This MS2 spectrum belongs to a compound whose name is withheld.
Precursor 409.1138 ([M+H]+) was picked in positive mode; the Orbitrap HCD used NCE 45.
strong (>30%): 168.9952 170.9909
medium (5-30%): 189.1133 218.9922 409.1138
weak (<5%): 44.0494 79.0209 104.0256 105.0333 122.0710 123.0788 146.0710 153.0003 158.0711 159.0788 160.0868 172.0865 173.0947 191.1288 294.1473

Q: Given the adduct [M+H]+, what is the neutral mass? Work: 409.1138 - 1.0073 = 408.1065 Da.
Of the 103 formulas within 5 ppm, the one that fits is C18H18F2N4O3S (-0.6 ppm, RDBE 11).
Interpretation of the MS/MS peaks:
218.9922 C8H5F2O3S+, loss of C10H14N4
189.1133 C10H13N4+, loss of C8H6F2O3S
170.9909 C7H4FO2S+, loss of C11H15FN4O
168.9952 C7H5O3S+, loss of C11H14F2N4
Annotated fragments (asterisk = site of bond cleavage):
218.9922 *C(=O)c1ccccc1S(=O)(=O)C(F)F
189.1133 *N1CC2CN(c3cnccn3)CC2C1
168.9952 *C(=O)c1ccccc1S(*)(=O)=O
Spectrum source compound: O=C(c1ccccc1S(=O)(=O)C(F)F)N1CC2CN(c3cnccn3)CC2C1, C18H18F2N4O3S.
